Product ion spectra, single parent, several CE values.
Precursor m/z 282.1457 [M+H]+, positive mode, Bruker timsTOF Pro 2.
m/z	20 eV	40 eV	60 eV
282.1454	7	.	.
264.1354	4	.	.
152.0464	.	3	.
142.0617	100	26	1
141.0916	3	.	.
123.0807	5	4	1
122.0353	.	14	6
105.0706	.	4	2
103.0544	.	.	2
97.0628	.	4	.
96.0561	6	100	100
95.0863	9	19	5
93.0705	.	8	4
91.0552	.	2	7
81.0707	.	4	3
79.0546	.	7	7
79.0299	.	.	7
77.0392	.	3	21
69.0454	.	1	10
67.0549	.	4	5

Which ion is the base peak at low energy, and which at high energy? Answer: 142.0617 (C5H8N3O2+) and 96.0561 (C4H6N3+), respectively.
{"fragments": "142.0617 C5H8N3O2+, 122.0353 C5H4N3O+, 96.0561 C4H6N3+, 95.0863 C7H11+, 77.0392 C6H5+", "formula": "C13H19N3O4", "smiles": "O=C(O)Cn1ccc(NC(=O)CCC2CCOCC2)n1", "name": "2-{3-[3-(oxan-4-yl)propanamido]-1H-pyrazol-1-yl}acetic acid"}
